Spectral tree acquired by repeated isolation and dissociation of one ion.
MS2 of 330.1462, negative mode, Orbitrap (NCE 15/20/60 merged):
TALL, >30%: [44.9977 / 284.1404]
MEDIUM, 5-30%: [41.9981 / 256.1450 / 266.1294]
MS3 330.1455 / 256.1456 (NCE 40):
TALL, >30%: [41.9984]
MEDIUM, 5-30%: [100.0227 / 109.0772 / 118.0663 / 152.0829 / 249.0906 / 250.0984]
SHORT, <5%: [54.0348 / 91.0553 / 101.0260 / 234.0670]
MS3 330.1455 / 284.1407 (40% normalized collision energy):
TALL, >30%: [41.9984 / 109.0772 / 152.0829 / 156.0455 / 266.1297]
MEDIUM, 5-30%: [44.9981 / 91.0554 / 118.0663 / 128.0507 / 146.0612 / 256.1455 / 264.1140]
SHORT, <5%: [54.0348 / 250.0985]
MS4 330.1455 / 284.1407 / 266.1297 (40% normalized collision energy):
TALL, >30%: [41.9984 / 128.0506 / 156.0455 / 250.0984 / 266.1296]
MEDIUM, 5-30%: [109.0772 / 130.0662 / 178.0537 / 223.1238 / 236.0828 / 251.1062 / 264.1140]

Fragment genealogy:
C17H20N3O4-, minus C2H2O3 gives C15H18N3O-
C17H20N3O4-, minus CH2O2 gives C16H18N3O2-, minus H2O gives C16H16N3O-
ADDUCT	[M+HCOO]-
FORMULA	C16H19N3O2
SMILES	CCc1nn(C)cc1C(=O)NC1c2ccccc2CC1O
